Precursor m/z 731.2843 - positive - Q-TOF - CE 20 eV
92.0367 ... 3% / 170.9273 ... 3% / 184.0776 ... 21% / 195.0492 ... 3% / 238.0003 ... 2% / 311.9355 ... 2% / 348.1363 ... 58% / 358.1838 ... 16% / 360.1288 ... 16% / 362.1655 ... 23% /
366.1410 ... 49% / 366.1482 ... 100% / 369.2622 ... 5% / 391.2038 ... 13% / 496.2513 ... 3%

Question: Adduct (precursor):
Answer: [2M+H]+
Question: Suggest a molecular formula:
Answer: C20H19N3O4
Question: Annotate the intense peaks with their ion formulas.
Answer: 348.1363 C20H18N3O3+, 184.0776 C12H10NO+
Question: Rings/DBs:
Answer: 13
Question: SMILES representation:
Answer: Cc1c(C(=O)O)cnn1-c1ccc(C(=O)N2CCCC2c2ccco2)cc1
